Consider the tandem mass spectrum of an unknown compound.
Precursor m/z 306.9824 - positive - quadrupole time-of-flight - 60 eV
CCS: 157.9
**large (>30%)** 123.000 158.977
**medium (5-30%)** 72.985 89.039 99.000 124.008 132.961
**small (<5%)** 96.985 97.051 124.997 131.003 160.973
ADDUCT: [M+H]+
NEUTRAL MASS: 305.9745
FRAGMENTS: 158.977 C7H5Cl2+, 124.008 C7H5Cl+, 123.000 C7H4Cl+, 89.039 C7H5+
FORMULA: C9H8Cl2N4O2S
RDBE: 7
GROUPS: aniline nitrogen; sulfonamide; benzene ring; aryl chloride
SMILES: O=S(=O)(Cc1c(Cl)cccc1Cl)Nc1nnc[nH]1
